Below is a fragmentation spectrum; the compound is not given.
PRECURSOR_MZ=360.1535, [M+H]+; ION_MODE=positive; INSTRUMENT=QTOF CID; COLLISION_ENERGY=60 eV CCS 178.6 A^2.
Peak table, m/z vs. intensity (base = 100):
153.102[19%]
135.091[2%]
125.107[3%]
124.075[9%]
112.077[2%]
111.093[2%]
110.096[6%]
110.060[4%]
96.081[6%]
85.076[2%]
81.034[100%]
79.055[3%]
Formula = C16H20F3N3O3
Groups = amide; lactam; tertiary amine; piperidine; furan; trifluoromethyl
Smiles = FC(F)(F)CN(Cc1ccco1)C(=O)CN1CCCC2C(=O)NCC21
